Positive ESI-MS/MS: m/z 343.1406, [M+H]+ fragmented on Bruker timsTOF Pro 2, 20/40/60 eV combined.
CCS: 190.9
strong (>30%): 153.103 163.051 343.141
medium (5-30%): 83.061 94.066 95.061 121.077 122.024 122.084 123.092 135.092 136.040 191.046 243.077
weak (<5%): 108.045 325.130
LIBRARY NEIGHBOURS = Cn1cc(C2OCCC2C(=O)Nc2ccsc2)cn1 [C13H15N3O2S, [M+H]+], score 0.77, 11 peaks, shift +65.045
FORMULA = C17H18N4O4
PRECURSOR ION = C17H19N4O4+
FRAGMENTS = 163.051 C8H7N2O2+; 153.103 C8H13N2O+; 135.092 C8H11N2+
SMILES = Cn1nccc1C1OCCC1C(=O)Nc1ccc2oc(=O)n(C)c2c1
NAME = (2R,3R)-2-(1-methyl-1H-pyrazol-5-yl)-N-(3-methyl-2-oxo-2,3-dihydro-1,3-benzoxazol-5-yl)oxolane-3-carboxamide
